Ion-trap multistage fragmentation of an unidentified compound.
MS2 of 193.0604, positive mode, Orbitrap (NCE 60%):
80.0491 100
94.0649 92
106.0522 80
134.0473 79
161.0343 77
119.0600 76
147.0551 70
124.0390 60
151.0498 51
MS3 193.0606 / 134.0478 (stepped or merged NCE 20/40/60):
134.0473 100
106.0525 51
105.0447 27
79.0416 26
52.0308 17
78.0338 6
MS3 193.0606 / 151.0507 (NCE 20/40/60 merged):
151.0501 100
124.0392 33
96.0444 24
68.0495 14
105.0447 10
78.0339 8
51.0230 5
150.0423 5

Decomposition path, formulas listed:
C9H9N2O3+, minus C2H3O2 gives C7H6N2O+
C9H9N2O3+, minus C2H2O gives C7H7N2O2+
Adduct	[M+H]+
Formula	C9H8N2O3
Smiles	Cn1c(=O)[nH]c2ccc(C(=O)O)cc21
